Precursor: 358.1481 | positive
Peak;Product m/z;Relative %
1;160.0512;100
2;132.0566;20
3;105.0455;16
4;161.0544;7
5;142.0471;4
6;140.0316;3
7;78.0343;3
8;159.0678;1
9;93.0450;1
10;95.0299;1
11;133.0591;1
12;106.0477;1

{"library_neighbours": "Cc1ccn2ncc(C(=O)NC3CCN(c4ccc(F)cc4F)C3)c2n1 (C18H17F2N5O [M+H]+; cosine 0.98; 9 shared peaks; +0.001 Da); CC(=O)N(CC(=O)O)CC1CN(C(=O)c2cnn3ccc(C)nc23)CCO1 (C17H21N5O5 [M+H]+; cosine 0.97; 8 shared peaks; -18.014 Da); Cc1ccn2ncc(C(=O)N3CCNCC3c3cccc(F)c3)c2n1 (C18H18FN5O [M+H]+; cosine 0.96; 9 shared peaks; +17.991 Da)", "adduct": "[M+H]+", "formula": "C18H17F2N5O", "precursor_ion": "C18H18F2N5O+", "fragments": "160.0512 C8H6N3O+, 142.0471 C7H6F2N+, 140.0316 C7H4F2N+, 78.0343 C5H4N+", "rdbe": "12", "smiles": "Cc1ccn2ncc(C(=O)NC3CCN(c4c(F)cccc4F)C3)c2n1", "name": "N-[1-(2,6-difluorophenyl)pyrrolidin-3-yl]-5-methylpyrazolo[1,5-a]pyrimidine-3-carboxamide", "instrument": "Bruker timsTOF Pro 2", "collision_energy": "60 eV", "ccs": "181.2"}
